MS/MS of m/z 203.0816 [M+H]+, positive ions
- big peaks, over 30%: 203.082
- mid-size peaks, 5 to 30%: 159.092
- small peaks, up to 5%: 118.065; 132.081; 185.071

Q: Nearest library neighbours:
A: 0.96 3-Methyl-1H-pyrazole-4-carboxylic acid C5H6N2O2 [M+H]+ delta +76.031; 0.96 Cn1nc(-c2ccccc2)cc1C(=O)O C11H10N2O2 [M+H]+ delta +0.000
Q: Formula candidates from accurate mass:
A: C11H10N2O2 (+0.5 ppm), C8H14ClF3 (+3.5 ppm), C6H13F3N2S (-4.1 ppm), C6H11ClN6 (+4.7 ppm)
Q: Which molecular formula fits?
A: C11H10N2O2
Q: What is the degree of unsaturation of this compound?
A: 8
Q: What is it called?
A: 4-(4-methyl-1H-pyrazol-1-yl)benzoic acid
Q: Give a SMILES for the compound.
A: C(=O)(O)c1ccc(-n2cc(C)cn2)cc1
Q: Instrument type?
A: Orbitrap ID-X
Q: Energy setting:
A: NCE 20%
